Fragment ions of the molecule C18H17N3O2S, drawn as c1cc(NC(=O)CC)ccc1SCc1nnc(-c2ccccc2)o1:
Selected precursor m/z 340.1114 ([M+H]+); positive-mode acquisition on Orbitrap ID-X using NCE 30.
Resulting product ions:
idx         mass/charge RA %
1           103.0541    67
2           105.0334    58
3           159.0552    70
4           160.0631    68
5           163.0324    23
6           284.0856    100
7           322.1009    49
8           340.1112    34
